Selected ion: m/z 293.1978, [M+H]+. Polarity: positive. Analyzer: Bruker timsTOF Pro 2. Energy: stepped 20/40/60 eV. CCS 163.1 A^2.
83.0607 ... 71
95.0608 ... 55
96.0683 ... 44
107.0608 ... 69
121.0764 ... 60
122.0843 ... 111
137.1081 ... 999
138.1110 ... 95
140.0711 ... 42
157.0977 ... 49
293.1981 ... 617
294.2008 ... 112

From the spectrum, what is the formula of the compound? C15H24N4O2
Sum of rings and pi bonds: 6
Structural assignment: CC(C)C(NC(=O)C1CCN(C)C(=O)C1)c1nccn1C
Name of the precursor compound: 1-methyl-N-[2-methyl-1-(1-methyl-1H-imidazol-2-yl)propyl]-2-oxopiperidine-4-carboxamide
